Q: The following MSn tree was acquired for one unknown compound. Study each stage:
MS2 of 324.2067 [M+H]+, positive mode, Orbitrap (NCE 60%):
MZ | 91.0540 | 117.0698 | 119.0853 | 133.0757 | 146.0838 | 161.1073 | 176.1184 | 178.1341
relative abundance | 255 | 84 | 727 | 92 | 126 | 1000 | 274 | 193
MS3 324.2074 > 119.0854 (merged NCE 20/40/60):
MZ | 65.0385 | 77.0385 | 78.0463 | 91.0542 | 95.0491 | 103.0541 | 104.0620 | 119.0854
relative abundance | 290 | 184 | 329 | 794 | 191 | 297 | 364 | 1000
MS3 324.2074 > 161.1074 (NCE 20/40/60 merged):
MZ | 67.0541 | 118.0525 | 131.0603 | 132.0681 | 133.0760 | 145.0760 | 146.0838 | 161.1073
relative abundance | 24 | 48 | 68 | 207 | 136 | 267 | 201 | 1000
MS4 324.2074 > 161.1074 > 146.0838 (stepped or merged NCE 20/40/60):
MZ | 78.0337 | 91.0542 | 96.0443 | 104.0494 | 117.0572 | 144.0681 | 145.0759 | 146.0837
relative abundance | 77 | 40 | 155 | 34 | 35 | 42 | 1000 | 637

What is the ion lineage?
C20H26N3O+ -(C11H15N3O)-> C9H11+
C20H26N3O+ -(C10H13NO)-> C10H13N2+ -(CH3)-> C9H10N2+
formula: C20H25N3O
smiles: CCc1ccc(CC(=O)N2CCC(c3nccc(C)n3)CC2)cc1
